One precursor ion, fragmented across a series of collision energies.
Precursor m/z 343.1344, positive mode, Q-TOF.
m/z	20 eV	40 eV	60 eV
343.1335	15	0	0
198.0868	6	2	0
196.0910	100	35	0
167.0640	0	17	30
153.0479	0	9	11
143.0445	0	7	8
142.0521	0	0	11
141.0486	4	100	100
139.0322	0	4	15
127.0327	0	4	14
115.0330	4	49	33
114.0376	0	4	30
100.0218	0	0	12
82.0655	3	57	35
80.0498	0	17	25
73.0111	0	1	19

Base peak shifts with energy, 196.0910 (C9H14N3S+) first, then 141.0486 (C6H9N2S+) at the top of the ramp.
{"adduct": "[M+H]+", "fragments": "196.0910 C9H14N3S+, 167.0640 C8H11N2S+, 153.0479 C7H9N2S+, 141.0486 C6H9N2S+, 139.0322 C6H7N2S+, 127.0327 C5H7N2S+, 115.0330 C4H7N2S+, 100.0218 C4H6NS+", "formula": "C16H18N6OS", "name": "1-(4-methyl-1,3-thiazol-2-yl)-4-{[3-(pyridin-2-yl)-1,2,4-oxadiazol-5-yl]methyl}piperazine", "smiles": "Cc1csc(N2CCN(Cc3nc(-c4ccccn4)no3)CC2)n1"}
